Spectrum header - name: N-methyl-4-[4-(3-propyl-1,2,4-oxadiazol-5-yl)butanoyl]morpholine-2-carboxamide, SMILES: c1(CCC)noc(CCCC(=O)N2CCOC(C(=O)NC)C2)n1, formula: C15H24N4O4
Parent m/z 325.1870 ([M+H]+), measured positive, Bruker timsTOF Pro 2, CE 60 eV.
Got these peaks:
80.049 4 C5H6N+
85.076 81 C4H9N2+
86.061 100 C4H8NO+
94.029 12 C5H4NO+
97.040 10 C4H5N2O+
102.056 4 C4H8NO2+
110.060 8 C6H8NO+
111.055 6 C5H7N2O+
114.056 7 C5H8NO2+
116.071 14 C5H10NO2+
122.060 5 C7H8NO+
145.098 3 C6H13N2O2+
145.101 4
153.101 10 C8H13N2O+
213.124 4 C10H17N2O3+
CCS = 171.6
